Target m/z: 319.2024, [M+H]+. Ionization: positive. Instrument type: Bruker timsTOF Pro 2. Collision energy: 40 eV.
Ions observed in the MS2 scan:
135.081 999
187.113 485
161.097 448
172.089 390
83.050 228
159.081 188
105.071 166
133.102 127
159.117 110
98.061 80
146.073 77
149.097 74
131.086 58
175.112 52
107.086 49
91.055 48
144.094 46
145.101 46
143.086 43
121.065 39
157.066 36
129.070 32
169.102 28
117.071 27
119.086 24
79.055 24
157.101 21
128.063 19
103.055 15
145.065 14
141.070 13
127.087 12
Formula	C18H26N2O3
Groups	amide, secondary amine, benzene ring, pyrrolidine
Smiles	C1OCCC1COc1cc(C)ccc1CNC(=O)C1CCNC1
Name	N-({4-methyl-2-[(oxolan-3-yl)methoxy]phenyl}methyl)pyrrolidine-3-carboxamide
